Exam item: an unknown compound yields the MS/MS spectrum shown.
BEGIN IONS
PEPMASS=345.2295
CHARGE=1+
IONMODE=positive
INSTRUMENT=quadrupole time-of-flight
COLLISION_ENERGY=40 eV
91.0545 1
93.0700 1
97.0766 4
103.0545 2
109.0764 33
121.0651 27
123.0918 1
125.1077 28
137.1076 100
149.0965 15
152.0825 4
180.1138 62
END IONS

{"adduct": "[M+H]+", "precursor_ion": "C19H29N4O2+", "formula": "C19H28N4O2", "name": "1-[1-(4-ethoxyphenyl)ethyl]-3-[(1-ethyl-3,5-dimethyl-1H-pyrazol-4-yl)methyl]urea", "smiles": "CCOc1ccc(C(C)NC(=O)NCc2c(C)nn(CC)c2C)cc1"}
